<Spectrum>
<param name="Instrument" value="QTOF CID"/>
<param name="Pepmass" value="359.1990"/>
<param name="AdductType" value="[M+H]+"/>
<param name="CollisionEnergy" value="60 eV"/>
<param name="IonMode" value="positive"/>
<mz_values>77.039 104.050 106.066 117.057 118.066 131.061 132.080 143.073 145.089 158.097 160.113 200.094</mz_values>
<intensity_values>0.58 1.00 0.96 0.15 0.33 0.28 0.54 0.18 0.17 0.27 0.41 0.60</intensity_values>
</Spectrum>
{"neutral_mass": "358.1906", "precursor_ion": "C21H23N6+", "fragments": "200.094 C10H10N5+; 106.066 C7H8N+; 104.050 C7H6N+", "diagnostic_ions": "77.039 = phenyl", "formula": "C21H22N6", "rdbe": "14", "groups": "aniline nitrogen; benzene ring; piperidine", "smiles": "Cc1nnc2c3ccccc3c(NC3CCN(c4ccccc4)CC3)nn12"}
